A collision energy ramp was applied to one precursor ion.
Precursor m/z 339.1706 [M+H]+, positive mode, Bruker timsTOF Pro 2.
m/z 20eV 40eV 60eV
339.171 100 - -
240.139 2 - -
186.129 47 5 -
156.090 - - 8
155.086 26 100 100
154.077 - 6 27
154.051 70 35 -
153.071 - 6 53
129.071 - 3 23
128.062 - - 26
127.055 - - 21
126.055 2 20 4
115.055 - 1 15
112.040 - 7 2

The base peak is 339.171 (C20H23N2O3+) when the collision energy is low and 155.086 (C12H11+) when it is high.
Note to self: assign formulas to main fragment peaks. 186.129 C13H16N+, 155.086 C12H11+, 154.077 C12H10+, 154.051 C7H8NO3+, 153.071 C12H9+, 129.071 C10H9+, 128.062 C10H8+, 127.055 C10H7+. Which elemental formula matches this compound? C20H22N2O3. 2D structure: CN(CCc1cccc2ccccc12)C(=O)CCN1C(=O)CCC1=O.
